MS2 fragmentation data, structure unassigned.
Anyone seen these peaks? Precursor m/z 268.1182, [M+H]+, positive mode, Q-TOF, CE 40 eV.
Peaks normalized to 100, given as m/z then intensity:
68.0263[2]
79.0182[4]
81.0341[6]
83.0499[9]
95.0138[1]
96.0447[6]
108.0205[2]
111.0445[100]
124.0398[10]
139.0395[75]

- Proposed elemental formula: C13H17NO5
- Suggested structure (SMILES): O=C(O)C1CCC(NC(=O)c2ccc(COC)o2)C1
